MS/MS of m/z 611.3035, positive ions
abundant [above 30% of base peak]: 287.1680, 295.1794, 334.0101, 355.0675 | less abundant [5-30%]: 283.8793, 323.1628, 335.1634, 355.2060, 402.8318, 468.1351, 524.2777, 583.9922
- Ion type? [2M+Na]+
- So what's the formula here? C15H22N2O4
- SMILES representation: COCC1(CNC(=O)c2cc(C(N)=O)co2)CCCCC1
- MS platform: Bruker timsTOF Pro 2
- Collision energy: 20 eV
- CCS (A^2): 289.0
